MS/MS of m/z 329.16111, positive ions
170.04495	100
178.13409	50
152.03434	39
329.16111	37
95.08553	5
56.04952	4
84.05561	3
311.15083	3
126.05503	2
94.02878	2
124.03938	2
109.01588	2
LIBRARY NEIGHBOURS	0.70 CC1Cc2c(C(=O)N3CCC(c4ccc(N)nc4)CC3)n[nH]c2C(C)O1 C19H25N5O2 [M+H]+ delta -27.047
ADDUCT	[M+H]+
FORMULA	C17H20N4O3
PRECURSOR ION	C17H21N4O3+
GROUPS	amide; methoxy; pyridine; pyrazole
SMILES	C1CC2CC1C(c1cc(NC(=O)c3c(OC)cc[nH]c3=O)n[nH]1)C2
NAME	N-(5-{bicyclo[2.2.1]heptan-2-yl}-1H-pyrazol-3-yl)-4-methoxy-2-oxo-1,2-dihydropyridine-3-carboxamide
INSTRUMENT	Orbitrap ID-X
COLLISION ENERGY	merged NCE 20/30/60
